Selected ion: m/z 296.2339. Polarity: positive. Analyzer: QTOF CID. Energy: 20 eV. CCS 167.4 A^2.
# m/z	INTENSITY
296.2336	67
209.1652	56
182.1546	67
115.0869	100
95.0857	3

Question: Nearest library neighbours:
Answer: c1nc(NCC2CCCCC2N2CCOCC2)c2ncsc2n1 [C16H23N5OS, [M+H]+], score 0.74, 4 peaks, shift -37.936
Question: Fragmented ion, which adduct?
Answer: [M+H]+
Question: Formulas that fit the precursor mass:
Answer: C9H29N9S (-0.1 ppm), C16H29N3O2 (+2.2 ppm), C9H26FN9O (+7.4 ppm); 5 CHNOPSFCl formulas within 10 ppm
Question: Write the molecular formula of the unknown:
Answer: C16H29N3O2
Question: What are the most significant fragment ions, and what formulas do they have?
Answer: 209.1652 C12H21N2O+; 182.1546 C11H20NO+; 115.0869 C5H11N2O+
Question: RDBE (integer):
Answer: 4
Question: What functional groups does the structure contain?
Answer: lactam; secondary amine; tertiary amine; morpholine
Question: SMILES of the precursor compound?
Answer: CC(NC1CCN(C)C1=O)C1(N2CCOCC2)CCCC1
Question: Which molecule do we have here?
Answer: 1-methyl-3-({1-[1-(morpholin-4-yl)cyclopentyl]ethyl}amino)pyrrolidin-2-one
